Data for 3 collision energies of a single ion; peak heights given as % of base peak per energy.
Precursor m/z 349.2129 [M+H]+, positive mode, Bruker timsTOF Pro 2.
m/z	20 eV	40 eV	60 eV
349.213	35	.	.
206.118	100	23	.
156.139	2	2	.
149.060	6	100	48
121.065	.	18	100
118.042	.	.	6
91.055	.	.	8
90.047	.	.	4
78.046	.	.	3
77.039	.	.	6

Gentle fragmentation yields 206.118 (C12H16NO2+) as the main ion, while stronger fragmentation makes 121.065 (C8H9O+) the main ion.
1. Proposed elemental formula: C19H28N2O4
2. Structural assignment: COC(=O)c1ccc(CNC(C)(C)C(=O)NC2CCC(O)CC2)cc1
3. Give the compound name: methyl 4-[({1-[(4-hydroxycyclohexyl)carbamoyl]-1-methylethyl}amino)methyl]benzoate
